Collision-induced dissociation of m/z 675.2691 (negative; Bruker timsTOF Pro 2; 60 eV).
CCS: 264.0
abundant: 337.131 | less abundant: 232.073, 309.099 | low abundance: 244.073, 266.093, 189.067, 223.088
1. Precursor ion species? [2M-H]-
2. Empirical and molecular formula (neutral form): C18H18N4O3
3. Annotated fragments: 337.131 C18H17N4O3-; 309.099 C16H13N4O3-; 244.073 C12H10N3O3-; 232.073 C11H10N3O3-
4. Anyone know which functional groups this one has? amide, benzene ring, pyridine, pyrimidine
5. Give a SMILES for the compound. c1(CCNC(=O)c2ccc3c(=O)n(CC)c(=O)[nH]c3c2)ccncc1
6. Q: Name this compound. 3-ethyl-2,4-dioxo-N-[2-(pyridin-4-yl)ethyl]-1,2,3,4-tetrahydroquinazoline-7-carboxamide
